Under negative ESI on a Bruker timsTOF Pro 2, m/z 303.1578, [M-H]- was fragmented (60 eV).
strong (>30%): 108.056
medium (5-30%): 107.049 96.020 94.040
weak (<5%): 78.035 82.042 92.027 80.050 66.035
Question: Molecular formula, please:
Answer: C14H20N6O2
Question: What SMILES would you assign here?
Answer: CCc1nn(C)cc1C(=O)NCC1CCC(c2ncn[nH]2)O1
